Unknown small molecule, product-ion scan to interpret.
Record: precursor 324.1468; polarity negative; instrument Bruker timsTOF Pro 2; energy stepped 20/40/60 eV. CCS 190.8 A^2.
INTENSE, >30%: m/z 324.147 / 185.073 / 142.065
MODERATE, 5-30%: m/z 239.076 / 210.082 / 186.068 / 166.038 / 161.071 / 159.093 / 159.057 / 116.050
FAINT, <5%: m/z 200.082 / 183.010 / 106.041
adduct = [M-H]-
formula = C17H19N5O2
smiles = CC(NC(=O)C=C1CCC1)c1ccc(-n2cc(C(N)=O)nn2)cc1
